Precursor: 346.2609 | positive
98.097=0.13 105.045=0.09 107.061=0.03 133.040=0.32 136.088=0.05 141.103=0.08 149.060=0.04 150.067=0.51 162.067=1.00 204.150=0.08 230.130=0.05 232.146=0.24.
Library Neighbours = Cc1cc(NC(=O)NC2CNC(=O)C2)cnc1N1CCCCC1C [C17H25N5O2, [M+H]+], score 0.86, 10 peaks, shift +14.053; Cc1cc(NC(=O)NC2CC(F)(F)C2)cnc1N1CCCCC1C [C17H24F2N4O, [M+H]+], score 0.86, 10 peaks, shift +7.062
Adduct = [M+H]+
Candidate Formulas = C16H32FN5O2 (-1.1 ppm), C19H31N5O (+2.2 ppm), C19H39NS2 (+3.6 ppm); 8 CHNOPSFCl formulas within 10 ppm
Formula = C19H31N5O
Fragments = 232.146 C13H18N3O+; 162.067 C8H8N3O+; 150.067 C7H8N3O+; 133.040 C7H5N2O+; 98.097 C6H12N+
Smiles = Cc1cc(NC(=O)NCC2CCCNC2)cnc1N1CCCCC1C
Instrument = Bruker timsTOF Pro 2
Collision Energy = 60 eV
Ccs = 197.6
